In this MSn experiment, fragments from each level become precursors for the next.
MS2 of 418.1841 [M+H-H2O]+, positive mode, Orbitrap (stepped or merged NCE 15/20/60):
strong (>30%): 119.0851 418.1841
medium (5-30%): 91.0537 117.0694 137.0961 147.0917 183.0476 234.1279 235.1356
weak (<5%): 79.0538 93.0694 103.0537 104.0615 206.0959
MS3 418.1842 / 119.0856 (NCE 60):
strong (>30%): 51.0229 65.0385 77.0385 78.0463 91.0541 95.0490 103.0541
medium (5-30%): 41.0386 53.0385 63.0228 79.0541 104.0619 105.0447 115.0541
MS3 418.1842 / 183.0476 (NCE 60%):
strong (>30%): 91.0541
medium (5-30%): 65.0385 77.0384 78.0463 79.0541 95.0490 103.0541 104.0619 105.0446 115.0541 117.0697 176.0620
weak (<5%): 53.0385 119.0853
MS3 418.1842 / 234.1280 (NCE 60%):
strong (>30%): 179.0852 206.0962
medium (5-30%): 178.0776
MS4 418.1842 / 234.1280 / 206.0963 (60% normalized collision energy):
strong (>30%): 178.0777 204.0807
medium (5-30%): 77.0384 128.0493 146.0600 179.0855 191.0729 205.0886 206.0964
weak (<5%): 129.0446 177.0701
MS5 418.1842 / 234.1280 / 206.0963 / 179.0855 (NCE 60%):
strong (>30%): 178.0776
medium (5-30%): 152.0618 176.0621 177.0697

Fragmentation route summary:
C26H28NO2S+, minus C17H17NO2S gives C9H11+
C26H28NO2S+, minus C17H17N gives C9H11O2S+
C26H28NO2S+, minus C9H12O2S gives C17H16N+, minus C2H4 gives C15H12N+, minus CHN gives C14H11+
Formula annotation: C26H29NO3S. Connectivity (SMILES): Cc1cc(C)c(S(=O)(=O)N2CCCC2C(O)(c2ccccc2)c2ccccc2)c(C)c1.
